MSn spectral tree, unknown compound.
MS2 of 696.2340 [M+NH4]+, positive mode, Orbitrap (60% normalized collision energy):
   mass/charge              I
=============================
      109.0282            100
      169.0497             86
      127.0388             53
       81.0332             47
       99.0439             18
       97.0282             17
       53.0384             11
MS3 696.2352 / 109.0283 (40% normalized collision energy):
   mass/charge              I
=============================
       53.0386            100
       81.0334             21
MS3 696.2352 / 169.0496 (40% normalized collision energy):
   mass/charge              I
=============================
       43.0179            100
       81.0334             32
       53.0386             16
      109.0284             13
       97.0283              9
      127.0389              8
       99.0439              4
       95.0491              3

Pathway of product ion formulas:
C28H42NO19+, minus C22H37NO17 gives C6H5O2+
C28H42NO19+, minus C20H33NO15 gives C8H9O4+
Give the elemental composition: C28H38O19. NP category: Carbohydrates / Saccharides. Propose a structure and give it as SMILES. CC(=O)OCC1OC(OC2(COC(C)=O)OC(COC(C)=O)C(OC(C)=O)C2OC(C)=O)C(OC(C)=O)C(OC(C)=O)C1OC(C)=O. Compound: Sucrose octaacetate.
